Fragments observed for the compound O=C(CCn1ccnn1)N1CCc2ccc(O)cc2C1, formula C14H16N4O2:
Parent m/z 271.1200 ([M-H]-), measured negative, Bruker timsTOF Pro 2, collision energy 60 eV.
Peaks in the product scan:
- 68.026[6]
- 118.027[6]
- 118.030[7]
- 119.051[100]
- 131.038[9]
- 131.040[11]
- 131.056[5]
- 144.045[43]
- 146.062[50]
CCS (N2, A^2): 163.5
